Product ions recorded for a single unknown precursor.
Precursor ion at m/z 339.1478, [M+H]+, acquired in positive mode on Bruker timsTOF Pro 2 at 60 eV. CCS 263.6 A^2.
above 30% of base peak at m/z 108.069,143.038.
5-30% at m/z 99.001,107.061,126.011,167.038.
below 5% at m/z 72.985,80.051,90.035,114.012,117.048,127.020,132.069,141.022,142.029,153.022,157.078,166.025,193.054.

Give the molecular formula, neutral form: C17H23ClN2O3
Structural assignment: CCC(OC1CCCC1)C(=O)Nc1cc(Cl)ccc1NC(C)=O
